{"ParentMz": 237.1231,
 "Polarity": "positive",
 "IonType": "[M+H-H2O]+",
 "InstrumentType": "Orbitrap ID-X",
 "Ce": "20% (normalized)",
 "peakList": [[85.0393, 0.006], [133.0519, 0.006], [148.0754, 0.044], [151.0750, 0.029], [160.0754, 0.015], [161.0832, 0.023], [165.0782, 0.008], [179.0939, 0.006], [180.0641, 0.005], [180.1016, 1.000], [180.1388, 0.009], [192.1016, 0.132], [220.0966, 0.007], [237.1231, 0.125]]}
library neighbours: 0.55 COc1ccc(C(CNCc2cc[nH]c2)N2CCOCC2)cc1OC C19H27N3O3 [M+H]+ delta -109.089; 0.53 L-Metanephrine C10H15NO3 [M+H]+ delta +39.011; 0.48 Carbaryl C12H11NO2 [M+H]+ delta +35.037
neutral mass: 254.1267
formula: C12H18N2O4
neutral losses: CH3NO (formamide (or NH3 + CO)) to 192.1016
class: Methoxybenzenes
smiles: O(C)c1ccc(OC)c(C(O)CNC(=O)CN)c1
name: midodrine
